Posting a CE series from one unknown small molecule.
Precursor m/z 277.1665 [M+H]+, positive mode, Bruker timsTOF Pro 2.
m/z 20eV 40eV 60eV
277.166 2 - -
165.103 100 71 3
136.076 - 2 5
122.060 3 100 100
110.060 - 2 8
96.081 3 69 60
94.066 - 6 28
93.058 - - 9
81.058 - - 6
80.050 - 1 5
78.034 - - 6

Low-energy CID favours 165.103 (C9H13N2O+), whereas high-energy CID favours 122.060 (C7H8NO+).
FRAGMENTS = 165.103 C9H13N2O+; 122.060 C7H8NO+; 96.081 C6H10N+; 94.066 C6H8N+
FORMULA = C14H20N4O2
SMILES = o1nc(C(C)C)nc1CN1CCC(c2ncco2)CC1
NAME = 4-(1,3-oxazol-2-yl)-1-{[3-(propan-2-yl)-1,2,4-oxadiazol-5-yl]methyl}piperidine
